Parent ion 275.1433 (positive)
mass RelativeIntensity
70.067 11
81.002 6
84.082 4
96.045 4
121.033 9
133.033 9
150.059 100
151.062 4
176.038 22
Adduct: [M+H]+. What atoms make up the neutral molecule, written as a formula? C12H22N2O3S. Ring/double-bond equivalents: 3. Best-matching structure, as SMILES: CC(C)=CCCNC(=O)N1CCC(S(C)(=O)=O)C1. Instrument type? Bruker timsTOF Pro 2. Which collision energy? 40 eV. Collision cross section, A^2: 158.2.
